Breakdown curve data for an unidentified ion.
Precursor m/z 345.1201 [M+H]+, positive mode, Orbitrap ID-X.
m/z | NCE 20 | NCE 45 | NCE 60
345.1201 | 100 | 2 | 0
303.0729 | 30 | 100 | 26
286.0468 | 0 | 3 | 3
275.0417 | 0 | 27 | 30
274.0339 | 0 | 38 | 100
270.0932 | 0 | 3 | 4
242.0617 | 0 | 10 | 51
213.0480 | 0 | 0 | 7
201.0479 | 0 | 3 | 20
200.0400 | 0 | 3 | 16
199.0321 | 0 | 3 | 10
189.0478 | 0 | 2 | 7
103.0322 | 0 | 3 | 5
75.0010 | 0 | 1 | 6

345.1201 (C17H21N4S2+) is most intense at low collision energy but is overtaken by 274.0339 (C12H10N4S2+) at high collision energy.
FRAGMENTS: 303.0729 C14H15N4S2+, 275.0417 C12H11N4S2+, 274.0339 C12H10N4S2+, 242.0617 C12H10N4S+
FORMULA: C17H20N4S2
SMILES: CCn1c(SC(C)C)nnc1-c1cc(-c2ccccc2)sc1N
